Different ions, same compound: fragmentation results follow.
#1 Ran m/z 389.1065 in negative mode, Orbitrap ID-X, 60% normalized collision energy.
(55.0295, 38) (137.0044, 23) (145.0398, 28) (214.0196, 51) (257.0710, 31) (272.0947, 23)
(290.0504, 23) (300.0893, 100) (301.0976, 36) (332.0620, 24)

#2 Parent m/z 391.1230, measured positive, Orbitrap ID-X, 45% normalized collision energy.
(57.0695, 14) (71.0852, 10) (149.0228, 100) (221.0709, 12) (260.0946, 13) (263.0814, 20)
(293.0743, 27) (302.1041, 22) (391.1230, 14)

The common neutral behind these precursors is 390.1138 from 389.1065 as [M-H]-, 390.1157 from 391.1230 as [M+H]+.
1. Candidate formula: C21H18N4O2S
2. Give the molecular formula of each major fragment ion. from the [M-H]- precursor, 145.0398 C8H5N2O-
3. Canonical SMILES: CNc1nc(C)c(-c2nc3ccccc3c(=O)n2-c2ccc(C(C)=O)cc2)s1
